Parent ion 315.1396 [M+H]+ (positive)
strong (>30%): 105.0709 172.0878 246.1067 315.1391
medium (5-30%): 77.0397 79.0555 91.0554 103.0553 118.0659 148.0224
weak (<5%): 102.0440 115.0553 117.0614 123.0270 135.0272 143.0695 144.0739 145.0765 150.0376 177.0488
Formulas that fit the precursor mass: C13H25Cl2FN2O (-1.5 ppm), C16H24Cl2N2 (+2.1 ppm), C15H18N6S (+3.0 ppm), C7H17ClF2N10 (+9.2 ppm); 45 CHNOPSFCl formulas within 10 ppm
Predicted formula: C15H18N6S
Composition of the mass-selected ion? C15H19N6S+
Structural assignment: CC(C)c1nsc(NCc2cccc(Cn3cncn3)c2)n1
Best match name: 3-(propan-2-yl)-N-({3-[(1H-1,2,4-triazol-1-yl)methyl]phenyl}methyl)-1,2,4-thiadiazol-5-amine
MS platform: Bruker timsTOF Pro 2
CE: 20/40/60 eV combined
